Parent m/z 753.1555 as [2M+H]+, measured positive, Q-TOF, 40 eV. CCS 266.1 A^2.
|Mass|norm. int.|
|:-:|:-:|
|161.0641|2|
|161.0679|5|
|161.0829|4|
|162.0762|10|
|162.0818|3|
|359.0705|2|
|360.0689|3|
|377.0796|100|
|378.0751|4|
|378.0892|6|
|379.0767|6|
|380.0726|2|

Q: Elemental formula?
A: C17H16N2O6S
Q: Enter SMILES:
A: COc1ccc(C(=O)O)cc1S(=O)(=O)Nc1ccc2c(c1)CCC(=O)N2
